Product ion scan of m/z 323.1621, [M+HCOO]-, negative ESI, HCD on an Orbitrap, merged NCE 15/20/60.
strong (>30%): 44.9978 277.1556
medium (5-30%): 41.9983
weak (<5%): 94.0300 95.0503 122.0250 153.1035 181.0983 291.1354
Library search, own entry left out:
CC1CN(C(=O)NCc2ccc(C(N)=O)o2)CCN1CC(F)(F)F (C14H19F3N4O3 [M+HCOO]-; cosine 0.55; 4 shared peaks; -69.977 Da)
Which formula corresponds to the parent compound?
C15H22N2O3
Observed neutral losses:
CH2O2 (formic acid from the adduct) to 277.1556
Proposed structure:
Cc1coc(C)c1C(=O)NCC(=O)NC1CCCCC1
Compound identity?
N-cyclohexyl-2-[(2,4-dimethylfuran-3-yl)formamido]acetamide
